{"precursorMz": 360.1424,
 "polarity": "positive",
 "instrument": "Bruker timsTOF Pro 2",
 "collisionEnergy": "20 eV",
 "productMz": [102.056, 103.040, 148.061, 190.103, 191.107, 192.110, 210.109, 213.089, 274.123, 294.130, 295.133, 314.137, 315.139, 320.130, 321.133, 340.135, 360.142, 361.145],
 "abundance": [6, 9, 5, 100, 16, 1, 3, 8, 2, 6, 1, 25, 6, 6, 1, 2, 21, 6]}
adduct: [M+H]+
precursor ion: C17H21F3NO4+
formula: C17H20F3NO4
smiles: N(C(=O)C(C)(OC)C(=O)O)C1CCCC1c1ccccc1C(F)(F)F
